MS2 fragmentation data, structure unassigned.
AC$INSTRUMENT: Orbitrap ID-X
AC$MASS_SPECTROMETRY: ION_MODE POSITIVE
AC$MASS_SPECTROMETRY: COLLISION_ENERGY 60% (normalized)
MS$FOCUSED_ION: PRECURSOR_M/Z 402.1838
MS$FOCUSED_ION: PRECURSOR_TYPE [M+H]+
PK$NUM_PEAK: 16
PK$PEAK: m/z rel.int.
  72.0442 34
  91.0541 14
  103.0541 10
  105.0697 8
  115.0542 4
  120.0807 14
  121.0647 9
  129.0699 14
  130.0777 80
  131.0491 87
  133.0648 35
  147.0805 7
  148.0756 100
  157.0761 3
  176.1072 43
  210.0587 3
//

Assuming [M+H]+, subtracting the adduct gives 402.1838 - 1.0073 = 401.1765 Da for the neutral.
Of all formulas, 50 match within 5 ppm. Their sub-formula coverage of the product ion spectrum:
C21H27N3O3S -2.0 ppm, 100%
C19H21F2N7O -2.6 ppm, 100%
C21H24FN3O4 +3.6 ppm, 100%
On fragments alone C21H27N3O3S and C19H21F2N7O are a draw. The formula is C21H27N3O3S (-2.0 ppm, RDBE 10).
My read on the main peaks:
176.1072 C11H14NO+, loss of C10H14N2O2S
148.0756 C9H10NO+, loss of C12H18N2O2S
133.0648 C9H9O+, loss of C12H19N3O2S
131.0491 C9H7O+, loss of C12H21N3O2S
130.0777 C10H10+, loss of C11H18N3O3S
120.0807 C8H10N+, loss of C13H18N2O3S
72.0442 C3H6NO+, loss of C18H22N2O2S
Pieces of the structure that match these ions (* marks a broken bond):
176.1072 *CCc1cccc(C(=O)N(C)C)c1
148.0756 *c1cccc(C(=O)N(C)C)c1
133.0648 *CCc1cccc(C(*)=O)c1
131.0491 *CCc1cccc(C(*)=O)c1
The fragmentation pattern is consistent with CN(C)C(=O)c1cccc(CCNC2CCCc3ccc(S(N)(=O)=O)cc32)c1, formula C21H27N3O3S.
